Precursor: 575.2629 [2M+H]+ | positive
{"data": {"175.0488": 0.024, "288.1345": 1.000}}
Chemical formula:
C15H17N3O3
For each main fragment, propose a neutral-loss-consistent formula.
288.1345 C15H18N3O3+
Assigned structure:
O=C(Cn1c(=O)[nH]c2ccccc21)N1CCOCC12CC2
Best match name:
1-(2-{7-oxa-4-azaspiro[2.5]octan-4-yl}-2-oxoethyl)-2,3-dihydro-1H-1,3-benzodiazol-2-one
Instrument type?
Bruker timsTOF Pro 2
CE:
20 eV
CCS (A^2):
234.7
